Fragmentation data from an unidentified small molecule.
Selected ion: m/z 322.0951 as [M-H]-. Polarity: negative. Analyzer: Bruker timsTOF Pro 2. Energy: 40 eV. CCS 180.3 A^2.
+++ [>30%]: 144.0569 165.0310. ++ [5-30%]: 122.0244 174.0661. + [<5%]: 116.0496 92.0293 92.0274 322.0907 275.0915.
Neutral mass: 323.1018
Calculated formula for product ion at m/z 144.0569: C8H6N3-
Formula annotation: C16H13N5O3
Write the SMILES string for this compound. O=C(NCc1nc(-c2ccccc2)n[nH]1)c1cccc([N+](=O)[O-])c1
